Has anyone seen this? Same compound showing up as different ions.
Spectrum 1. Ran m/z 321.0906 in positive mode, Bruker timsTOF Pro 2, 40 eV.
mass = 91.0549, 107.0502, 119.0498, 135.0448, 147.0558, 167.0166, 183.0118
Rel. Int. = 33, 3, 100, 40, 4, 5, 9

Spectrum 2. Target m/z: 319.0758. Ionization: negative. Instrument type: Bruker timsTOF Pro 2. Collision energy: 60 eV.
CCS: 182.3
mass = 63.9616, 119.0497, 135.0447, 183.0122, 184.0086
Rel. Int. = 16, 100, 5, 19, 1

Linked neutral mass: 320.0833 from 321.0906 as [M+H]+, 320.0831 from 319.0758 as [M-H]-
Q: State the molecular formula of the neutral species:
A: C15H16N2O4S
Q: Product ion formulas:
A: from the [M-H]- precursor, 183.0122 C8H7O3S-; 119.0497 C8H7O-; 63.9616 O2S-
Q: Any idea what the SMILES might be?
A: c1cc2c(cc1S(=O)(=O)Nc1c(C)noc1C1CC1)CCO2
Q: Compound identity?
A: N-(5-cyclopropyl-3-methyl-1,2-oxazol-4-yl)-2,3-dihydro-1-benzofuran-5-sulfonamide
